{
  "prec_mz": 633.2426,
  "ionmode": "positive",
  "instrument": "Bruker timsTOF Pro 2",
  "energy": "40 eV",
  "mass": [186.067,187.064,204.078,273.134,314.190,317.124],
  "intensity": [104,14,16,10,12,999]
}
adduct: [2M+H]+
formula: C15H16N4O4
precursor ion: C30H33N8O8+
fragments: 317.124 C15H17N4O4+; 186.067 C10H8N3O+
smiles: Cc1cc(-n2cncn2)ccc1C(=O)N1CCOCC1C(=O)O
